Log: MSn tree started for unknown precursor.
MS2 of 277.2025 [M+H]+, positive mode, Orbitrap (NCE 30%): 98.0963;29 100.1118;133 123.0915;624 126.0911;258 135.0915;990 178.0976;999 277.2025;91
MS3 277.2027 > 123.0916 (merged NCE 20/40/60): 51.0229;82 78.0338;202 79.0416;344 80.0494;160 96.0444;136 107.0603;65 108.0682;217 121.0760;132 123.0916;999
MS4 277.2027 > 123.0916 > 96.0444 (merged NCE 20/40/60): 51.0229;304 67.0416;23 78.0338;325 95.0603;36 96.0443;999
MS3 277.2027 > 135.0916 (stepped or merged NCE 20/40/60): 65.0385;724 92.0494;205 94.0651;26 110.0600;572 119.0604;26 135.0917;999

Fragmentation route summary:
C15H25N4O+ -(C8H14N2O)-> C7H11N2+
C15H25N4O+ -(C7H14N2O)-> C8H11N2+
FORMULA: C15H24N4O
SMILES: CN(C)c1ncccc1CNC(=O)N1CCCCCC1
